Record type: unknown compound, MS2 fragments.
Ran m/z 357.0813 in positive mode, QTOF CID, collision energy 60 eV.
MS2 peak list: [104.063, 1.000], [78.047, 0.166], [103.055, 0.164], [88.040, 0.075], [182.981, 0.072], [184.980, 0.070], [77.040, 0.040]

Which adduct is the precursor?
[M+H]+
Which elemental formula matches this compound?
C15H21BrN2O3
Annotation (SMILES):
c1cc(Br)ccc1C(C)NC(=O)CN(CC(=O)O)C(C)C
